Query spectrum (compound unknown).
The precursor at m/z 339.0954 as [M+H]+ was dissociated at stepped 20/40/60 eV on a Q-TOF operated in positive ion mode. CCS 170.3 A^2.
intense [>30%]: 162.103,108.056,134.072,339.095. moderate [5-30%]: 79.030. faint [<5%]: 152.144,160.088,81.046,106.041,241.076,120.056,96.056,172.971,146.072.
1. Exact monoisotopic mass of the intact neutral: 338.0871
2. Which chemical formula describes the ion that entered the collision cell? C14H19N4O2S2+
3. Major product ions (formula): 162.103 C9H12N3+, 160.088 C9H10N3+, 134.072 C7H8N3+, 108.056 C5H6N3+, 79.030 C4H3N2+
4. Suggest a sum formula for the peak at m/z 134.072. C7H8N3+
5. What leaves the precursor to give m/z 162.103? C5H7NO2S2
6. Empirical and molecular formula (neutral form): C14H18N4O2S2
7. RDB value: 8
8. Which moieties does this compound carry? aniline nitrogen, sulfonamide, piperidine, thiophene, pyrimidine
9. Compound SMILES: c1(S(=O)(=O)NC2CCN(c3ncccn3)CC2)ccc(C)s1
10. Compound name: 5-methyl-N-[1-(pyrimidin-2-yl)piperidin-4-yl]thiophene-2-sulfonamide
